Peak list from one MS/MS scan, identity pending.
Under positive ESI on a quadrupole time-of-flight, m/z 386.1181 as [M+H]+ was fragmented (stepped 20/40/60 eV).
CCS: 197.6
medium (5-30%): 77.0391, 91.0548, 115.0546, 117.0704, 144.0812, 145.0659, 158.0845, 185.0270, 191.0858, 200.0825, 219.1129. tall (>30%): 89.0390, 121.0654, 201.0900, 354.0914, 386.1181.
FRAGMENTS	354.0914 C18H16N3O3S+; 200.0825 C11H10N3O+; 121.0654 C8H9O+; 91.0548 C7H7+; 89.0390 C7H5+
FORMULA	C19H19N3O4S
GROUPS	methoxy; aniline nitrogen; sulfonamide; benzene ring
SMILES	COCc1cccc(S(=O)(=O)Nc2nnc(-c3ccc4c(c3)CCC4)o2)c1
